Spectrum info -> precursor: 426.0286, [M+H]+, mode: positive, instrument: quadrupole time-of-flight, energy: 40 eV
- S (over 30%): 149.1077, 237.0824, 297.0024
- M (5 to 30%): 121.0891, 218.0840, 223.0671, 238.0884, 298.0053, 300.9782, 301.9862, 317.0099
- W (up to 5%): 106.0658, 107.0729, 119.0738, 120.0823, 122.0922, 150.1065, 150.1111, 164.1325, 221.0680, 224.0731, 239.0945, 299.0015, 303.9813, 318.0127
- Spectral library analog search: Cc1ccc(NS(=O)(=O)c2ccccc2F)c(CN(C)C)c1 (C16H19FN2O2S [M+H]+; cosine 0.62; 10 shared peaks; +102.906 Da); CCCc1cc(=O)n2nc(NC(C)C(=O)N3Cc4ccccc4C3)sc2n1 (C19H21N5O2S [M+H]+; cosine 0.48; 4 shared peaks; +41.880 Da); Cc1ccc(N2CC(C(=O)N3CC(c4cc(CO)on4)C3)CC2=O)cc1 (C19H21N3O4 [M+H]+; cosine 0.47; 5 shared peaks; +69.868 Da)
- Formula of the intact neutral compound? C17H17BrFN3O2S
- Give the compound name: 5-bromo-4-cyano-N-{2-[(dimethylamino)methyl]-4-methylphenyl}-2-fluorobenzene-1-sulfonamide
- SMILES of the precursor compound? Cc1ccc(NS(=O)(=O)c2cc(Br)c(C#N)cc2F)c(CN(C)C)c1
